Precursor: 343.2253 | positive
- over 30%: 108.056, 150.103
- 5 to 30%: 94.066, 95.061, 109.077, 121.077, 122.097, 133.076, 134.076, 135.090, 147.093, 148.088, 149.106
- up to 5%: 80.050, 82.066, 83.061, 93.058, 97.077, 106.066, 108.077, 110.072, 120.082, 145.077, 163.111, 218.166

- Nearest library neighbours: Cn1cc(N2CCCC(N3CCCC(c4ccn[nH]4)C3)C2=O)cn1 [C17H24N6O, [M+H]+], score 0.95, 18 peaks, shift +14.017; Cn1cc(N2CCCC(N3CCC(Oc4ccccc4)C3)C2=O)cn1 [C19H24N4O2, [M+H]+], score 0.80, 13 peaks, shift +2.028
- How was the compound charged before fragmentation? [M+H]+
- Which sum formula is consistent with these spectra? C18H26N6O
- how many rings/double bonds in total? 9
- What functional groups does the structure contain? lactam; tertiary amine; piperidine; pyrazole
- Elucidated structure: Cc1cc(C2CCCN(C3CCCN(c4cnn(C)c4)C3=O)C2)n[nH]1
- MS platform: Bruker timsTOF Pro 2
- CE: 60 eV
- CCS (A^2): 187.9
